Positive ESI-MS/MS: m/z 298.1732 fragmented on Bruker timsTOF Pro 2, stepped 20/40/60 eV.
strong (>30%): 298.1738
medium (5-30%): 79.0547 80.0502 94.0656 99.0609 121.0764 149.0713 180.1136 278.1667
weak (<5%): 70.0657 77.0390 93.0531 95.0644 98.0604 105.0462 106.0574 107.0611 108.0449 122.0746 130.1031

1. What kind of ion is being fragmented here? [M+H]+
2. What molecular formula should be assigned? C15H21F2N3O
3. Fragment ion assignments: 278.1667 C15H21FN3O+; 149.0713 C8H9N2O+; 121.0764 C7H9N2+; 99.0609 C6H8F+; 94.0656 C6H8N+
4. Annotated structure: CN(C(=O)C1CC1c1cnn(C)c1)C1CCC(F)(F)CC1
5. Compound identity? (1R,2R)-N-(4,4-difluorocyclohexyl)-N-methyl-2-(1-methyl-1H-pyrazol-4-yl)cyclopropane-1-carboxamide
